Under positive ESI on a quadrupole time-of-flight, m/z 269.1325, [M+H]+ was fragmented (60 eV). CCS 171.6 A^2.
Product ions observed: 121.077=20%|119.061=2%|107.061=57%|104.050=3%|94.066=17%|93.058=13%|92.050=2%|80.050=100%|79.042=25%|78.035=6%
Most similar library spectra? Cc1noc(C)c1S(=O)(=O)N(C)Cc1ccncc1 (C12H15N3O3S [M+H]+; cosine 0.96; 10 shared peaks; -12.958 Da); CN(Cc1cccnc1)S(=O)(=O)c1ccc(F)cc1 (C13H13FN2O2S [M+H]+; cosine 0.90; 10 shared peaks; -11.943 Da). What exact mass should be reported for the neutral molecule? 268.1245. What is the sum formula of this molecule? C13H20N2O2S. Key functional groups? sulfonamide, pyridine. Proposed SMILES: CN(Cc1ccncc1)S(=O)(=O)CCC1CCC1.
